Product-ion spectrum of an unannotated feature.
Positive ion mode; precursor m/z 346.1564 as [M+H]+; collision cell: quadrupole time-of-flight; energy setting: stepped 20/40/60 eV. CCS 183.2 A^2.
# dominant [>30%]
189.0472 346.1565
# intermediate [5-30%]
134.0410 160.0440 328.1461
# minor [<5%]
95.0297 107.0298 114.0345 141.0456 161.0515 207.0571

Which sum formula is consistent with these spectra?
C18H20FN3O3
Deduced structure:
O=C(O)CC1CCCN(C(=O)c2ccn(-c3ccc(F)cc3)n2)CC1
